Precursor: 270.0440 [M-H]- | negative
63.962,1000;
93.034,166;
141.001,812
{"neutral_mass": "271.0514", "candidate_formulas": "C11H13NO5S (-0.6 ppm), C7H9F4N5S (-0.7 ppm), C9H7F2N5O3 (-1.5 ppm), C12H6FN5O2 (+2.7 ppm), C10H11FN3O3P (-3.4 ppm); 15 CHNOPSFCl formulas within 5 ppm", "formula": "C11H13NO5S", "fragments": "141.001 C6H5O2S-; 63.962 O2S-", "groups": "carboxylic acid; alcohol; sulfonamide; benzene ring; pyrrolidine", "smiles": "O=C(O)C1CC(O)CN1S(=O)(=O)c1ccccc1", "instrument": "Orbitrap ID-X", "collision_energy": "NCE 60"}
